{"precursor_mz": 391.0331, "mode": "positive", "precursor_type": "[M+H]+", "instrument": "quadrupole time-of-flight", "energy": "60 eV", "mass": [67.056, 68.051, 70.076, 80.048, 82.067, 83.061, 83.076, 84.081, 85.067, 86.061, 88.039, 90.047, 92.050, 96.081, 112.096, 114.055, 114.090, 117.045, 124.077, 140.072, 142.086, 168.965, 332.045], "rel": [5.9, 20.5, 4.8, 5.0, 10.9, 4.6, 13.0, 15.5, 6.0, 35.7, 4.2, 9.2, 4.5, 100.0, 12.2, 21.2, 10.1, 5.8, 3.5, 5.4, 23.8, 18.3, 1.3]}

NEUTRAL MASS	390.0249
PRECURSOR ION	C14H20BrN2O4S+
FRAGMENTS	142.086 C7H12NO2+, 96.081 C6H10N+, 86.061 C4H8NO+
DIAGNOSTIC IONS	84.081 = tetrahydropyridinium (piperidine type)
FORMULA	C14H19BrN2O4S
RDBE	6
GROUPS	carboxylic acid, tertiary amine, sulfonamide, benzene ring, piperidine, aryl bromide
SMILES	O=C(O)CN1CCC(NS(=O)(=O)c2cc(C)cc(Br)c2)CC1
